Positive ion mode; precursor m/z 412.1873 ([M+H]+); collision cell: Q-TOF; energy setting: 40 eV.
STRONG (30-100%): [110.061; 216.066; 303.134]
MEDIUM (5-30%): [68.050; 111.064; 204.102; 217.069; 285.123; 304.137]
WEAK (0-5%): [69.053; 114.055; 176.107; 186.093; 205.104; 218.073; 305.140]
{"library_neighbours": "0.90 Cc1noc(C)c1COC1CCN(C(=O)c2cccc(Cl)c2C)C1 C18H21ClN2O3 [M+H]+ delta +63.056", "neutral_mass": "411.1794", "formula": "C22H25N3O5", "fragments": "303.134 C16H19N2O4+, 216.066 C12H10NO3+, 110.061 C6H8NO+", "smiles": "Cc1noc(C)c1COC1CCN(C(=O)c2ccc(CN3C(=O)CCC3=O)cc2)C1"}
